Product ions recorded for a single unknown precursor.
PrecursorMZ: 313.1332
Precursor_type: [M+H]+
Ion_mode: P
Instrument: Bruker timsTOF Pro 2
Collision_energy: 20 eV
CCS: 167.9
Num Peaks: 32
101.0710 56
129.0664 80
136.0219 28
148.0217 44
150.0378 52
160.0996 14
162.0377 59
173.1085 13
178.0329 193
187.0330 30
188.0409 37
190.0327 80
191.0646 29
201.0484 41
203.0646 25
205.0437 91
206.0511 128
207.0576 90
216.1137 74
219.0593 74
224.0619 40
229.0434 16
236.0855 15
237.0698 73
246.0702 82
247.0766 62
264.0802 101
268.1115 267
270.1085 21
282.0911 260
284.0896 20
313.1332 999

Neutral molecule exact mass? 312.1256
Which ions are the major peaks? 282.0911 C12H16N3O3S+; 268.1115 C12H18N3O2S+; 178.0329 C9H8NOS+
Formula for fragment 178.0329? C9H8NOS+
So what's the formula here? C13H20N4O3S
Calculate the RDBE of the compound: 6
Proposed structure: c1cccc(N2CCN(CC(N)=O)CC2)c1S(=O)(=O)NC
